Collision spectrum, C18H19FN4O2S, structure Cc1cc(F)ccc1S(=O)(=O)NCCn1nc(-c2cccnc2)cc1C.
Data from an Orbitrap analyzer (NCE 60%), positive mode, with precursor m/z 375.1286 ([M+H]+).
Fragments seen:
109.045 <0.43> "C7H6F+"; 125.039 <0.07>; 137.051 <0.15>; 159.079 <0.08> "C9H9N3+"; 160.087 <0.28> "C9H10N3+"; 172.087 <1.00> "C10H10N3+"; 173.007 <0.10> "C7H6FO2S+"; 173.095 <0.08> "C10H11N3+"
